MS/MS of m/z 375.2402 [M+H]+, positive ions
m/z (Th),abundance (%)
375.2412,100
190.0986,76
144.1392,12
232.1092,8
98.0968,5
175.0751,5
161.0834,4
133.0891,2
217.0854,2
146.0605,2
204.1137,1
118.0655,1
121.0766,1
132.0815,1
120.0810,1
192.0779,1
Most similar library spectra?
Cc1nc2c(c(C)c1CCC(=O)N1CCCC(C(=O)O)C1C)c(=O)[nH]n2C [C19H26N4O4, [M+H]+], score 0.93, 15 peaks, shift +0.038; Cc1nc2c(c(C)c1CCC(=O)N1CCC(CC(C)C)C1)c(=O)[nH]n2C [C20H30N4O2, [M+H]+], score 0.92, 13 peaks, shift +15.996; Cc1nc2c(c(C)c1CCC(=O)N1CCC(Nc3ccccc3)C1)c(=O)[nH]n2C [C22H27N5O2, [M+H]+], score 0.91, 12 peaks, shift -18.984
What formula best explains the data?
C20H30N4O3
What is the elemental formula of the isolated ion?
C20H31N4O3+
Assign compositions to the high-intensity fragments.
232.1092 C12H14N3O2+, 190.0986 C10H12N3O+, 144.1392 C8H18NO+
What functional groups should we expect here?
amide, pyridine, piperidine, pyrazole
Report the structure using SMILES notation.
CCOCC1CCCN(C(=O)CCc2c(C)nc3c(c2C)c(=O)[nH]n3C)C1
Instrument:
Bruker timsTOF Pro 2
Energy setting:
stepped 20/40/60 eV
Collision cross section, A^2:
193.1
